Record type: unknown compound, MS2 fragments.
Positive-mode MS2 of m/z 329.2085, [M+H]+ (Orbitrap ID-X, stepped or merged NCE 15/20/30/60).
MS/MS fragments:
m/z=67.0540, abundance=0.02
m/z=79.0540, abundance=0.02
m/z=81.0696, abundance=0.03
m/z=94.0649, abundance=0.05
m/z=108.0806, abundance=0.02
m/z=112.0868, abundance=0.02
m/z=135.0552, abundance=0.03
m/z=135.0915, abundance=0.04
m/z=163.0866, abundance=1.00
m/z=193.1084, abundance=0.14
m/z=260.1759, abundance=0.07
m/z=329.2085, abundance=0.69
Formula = C17H24N6O
Smiles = Cn1nc2c(c1C(=O)N1CCCC(Cn3ccnn3)C1)CCCC2
